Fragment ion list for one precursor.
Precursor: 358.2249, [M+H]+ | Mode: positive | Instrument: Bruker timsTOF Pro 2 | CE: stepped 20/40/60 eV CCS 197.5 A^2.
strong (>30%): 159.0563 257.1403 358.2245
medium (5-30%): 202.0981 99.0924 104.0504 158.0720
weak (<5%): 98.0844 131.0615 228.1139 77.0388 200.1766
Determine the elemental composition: C19H27N5O2
What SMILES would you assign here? CCN(CC)C(=O)CN1CCN(C(=O)c2n[nH]c3ccc(C)cc23)CC1
